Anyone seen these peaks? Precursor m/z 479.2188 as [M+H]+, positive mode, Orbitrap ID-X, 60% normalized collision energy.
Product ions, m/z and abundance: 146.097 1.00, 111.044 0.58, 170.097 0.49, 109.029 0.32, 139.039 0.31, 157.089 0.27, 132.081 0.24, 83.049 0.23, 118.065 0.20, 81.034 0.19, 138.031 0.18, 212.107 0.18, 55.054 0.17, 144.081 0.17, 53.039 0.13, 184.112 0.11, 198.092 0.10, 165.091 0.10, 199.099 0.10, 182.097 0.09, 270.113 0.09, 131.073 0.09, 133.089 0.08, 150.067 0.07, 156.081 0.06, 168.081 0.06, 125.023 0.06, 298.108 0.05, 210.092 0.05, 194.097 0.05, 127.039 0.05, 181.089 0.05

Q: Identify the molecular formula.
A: C27H30N2O6
Q: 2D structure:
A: N(CCc1ccc(OC)c(OC)c1)C(=O)COc1coc(CN2c3ccccc3CC2C)cc1=O
